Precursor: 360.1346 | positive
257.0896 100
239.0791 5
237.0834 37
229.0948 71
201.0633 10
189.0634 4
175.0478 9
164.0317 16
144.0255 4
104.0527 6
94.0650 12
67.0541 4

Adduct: [M+H]+
Neutral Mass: 359.1279
Formula: C16H20F3N3OS
Smiles: N1(C(=O)C2CCCN(c3ncccc3C(F)(F)F)C2)CCSCC1
Instrument: Orbitrap ID-X
Collision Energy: NCE 45%
